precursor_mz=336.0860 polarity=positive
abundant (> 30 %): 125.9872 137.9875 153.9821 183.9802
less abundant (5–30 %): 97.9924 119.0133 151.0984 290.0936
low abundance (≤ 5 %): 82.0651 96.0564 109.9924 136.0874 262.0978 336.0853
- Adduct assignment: [M+H]+
- Which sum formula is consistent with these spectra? C14H14ClN5O3
- Composition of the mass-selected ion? C14H15ClN5O3+
- Top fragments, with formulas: 290.0936 C14H15ClN4O+, 183.9802 C7H3ClNO3+, 151.0984 C7H11N4+, 109.9924 C6H3Cl+
- NEUTRAL_LOSSES: NO2 (a nitro radical) to 290.0936
- Write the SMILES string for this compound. c1(Cl)cc(C(=O)N2CCC(c3nnc[nH]3)CC2)ccc1[N+](=O)[O-]
- Which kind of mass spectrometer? Bruker timsTOF Pro 2
- CE: 40 eV
- Collision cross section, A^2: 181.1
